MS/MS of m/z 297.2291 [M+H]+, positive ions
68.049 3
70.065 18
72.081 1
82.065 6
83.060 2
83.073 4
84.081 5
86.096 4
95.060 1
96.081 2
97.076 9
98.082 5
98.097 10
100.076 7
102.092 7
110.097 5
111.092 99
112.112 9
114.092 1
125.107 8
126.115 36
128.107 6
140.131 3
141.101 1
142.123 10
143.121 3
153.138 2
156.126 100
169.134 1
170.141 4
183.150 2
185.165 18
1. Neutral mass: 296.2212
2. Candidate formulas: C8H28N10S (-0.3 ppm), C12H29FN4O3 (-1.8 ppm), C15H28N4O2 (+2.0 ppm), C10H29ClN8 (+4.9 ppm), C8H25FN10O (+7.2 ppm)
3. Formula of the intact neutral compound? C15H28N4O2
4. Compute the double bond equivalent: 4
5. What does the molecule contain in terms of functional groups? methoxy; tertiary amine; piperazine
6. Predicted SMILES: C1CN(CCOC)C(CC)CN1Cc1noc(CCC)n1
7. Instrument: Bruker timsTOF Pro 2
8. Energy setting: 40 eV
9. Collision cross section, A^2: 176.5
